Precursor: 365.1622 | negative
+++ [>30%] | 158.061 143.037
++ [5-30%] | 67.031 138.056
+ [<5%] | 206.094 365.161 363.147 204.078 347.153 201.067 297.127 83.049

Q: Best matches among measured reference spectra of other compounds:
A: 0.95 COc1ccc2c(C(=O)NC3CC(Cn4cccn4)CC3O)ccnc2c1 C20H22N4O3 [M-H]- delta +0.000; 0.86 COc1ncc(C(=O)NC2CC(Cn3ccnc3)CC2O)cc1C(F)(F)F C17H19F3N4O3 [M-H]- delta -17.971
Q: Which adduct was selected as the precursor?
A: [M-H]-
Q: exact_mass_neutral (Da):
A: 366.1692
Q: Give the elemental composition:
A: C20H22N4O3
Q: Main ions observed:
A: 206.094 C10H12N3O2-; 158.061 C10H8NO-; 138.056 C7H8NO2-; 67.031 C3H3N2-
Q: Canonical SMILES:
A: COc1cc(C(=O)NC2CC(Cn3cccn3)CC2O)c2ccccc2n1
Q: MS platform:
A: Bruker timsTOF Pro 2
Q: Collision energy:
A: 40 eV
Q: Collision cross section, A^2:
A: 193.5
